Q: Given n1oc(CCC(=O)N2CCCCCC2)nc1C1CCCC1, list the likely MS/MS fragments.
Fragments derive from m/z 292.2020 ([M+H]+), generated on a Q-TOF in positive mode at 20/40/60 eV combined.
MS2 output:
83.0862	2	C6H11+
98.0975	5	C6H12N+
100.0399	11
100.1128	9	C6H14N+
111.0923	2	C6H11N2+
125.0358	3	C5H5N2O2+
126.0922	6	C7H12NO+
137.0719	2	C7H9N2O+
154.1237	17	C9H16NO+
165.0670	10	C8H9N2O2+
182.1183	82
193.0978	5	C10H13N2O2+
292.2023	100	C16H26N3O2+
